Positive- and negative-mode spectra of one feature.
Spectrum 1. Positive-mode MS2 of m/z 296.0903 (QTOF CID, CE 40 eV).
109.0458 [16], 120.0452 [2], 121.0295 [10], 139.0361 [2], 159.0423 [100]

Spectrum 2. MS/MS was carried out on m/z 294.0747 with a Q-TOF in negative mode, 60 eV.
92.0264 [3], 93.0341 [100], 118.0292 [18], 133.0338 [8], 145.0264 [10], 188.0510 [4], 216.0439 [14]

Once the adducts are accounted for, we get 295.0830 from 296.0903 as [M+H]+, 295.0820 from 294.0747 as [M-H]-.
{"formula": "C15H12F3NO2", "fragments": "from the [M-H]- precursor, 188.0510 C14H6N-, 145.0264 C7H4F3-, 133.0338 C8H4FN-, 118.0292 C7H4NO-, 93.0341 C6H5O-", "smiles": "O=C(NCc1ccc(C(F)(F)F)cc1)c1ccccc1O"}
